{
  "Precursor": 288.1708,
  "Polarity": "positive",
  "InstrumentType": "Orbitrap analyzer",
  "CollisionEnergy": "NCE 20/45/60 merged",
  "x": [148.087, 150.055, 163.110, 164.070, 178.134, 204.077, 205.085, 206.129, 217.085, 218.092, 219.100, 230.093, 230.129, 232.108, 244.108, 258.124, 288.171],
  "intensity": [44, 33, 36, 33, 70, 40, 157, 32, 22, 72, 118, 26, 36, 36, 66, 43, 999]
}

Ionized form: [M+H]+
Proposed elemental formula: C16H21N3O2
Resolved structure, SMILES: COc1ccc(-c2nnc3n2CCCCCC3)c(OC)c1
